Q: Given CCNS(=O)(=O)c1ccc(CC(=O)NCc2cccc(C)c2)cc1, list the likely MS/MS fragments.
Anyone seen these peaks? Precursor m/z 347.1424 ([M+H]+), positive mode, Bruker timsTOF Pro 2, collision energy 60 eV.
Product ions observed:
m/z,intensidad,asignación
105.0701,100,C8H9+
77.0387,33,C6H5+
79.0544,27,C6H7+
103.0544,23,C8H7+
89.0391,3,C7H5+
